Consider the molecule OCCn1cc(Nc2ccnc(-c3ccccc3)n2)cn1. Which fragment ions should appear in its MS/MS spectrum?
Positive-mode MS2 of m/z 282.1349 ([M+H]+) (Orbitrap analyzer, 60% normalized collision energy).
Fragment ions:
80.0492 14 C5H6N+
81.0444 39 C4H5N2+
94.0396 10 C4H4N3+
104.0492 100
107.0601 9
108.0553 60 C5H6N3+
118.0398 8
125.0707 11
135.0663 88
147.0664 7
152.0816 13
155.0601 15 C10H7N2+
162.0661 7
172.0869 8 C10H10N3+
179.0927 33
184.0869 17
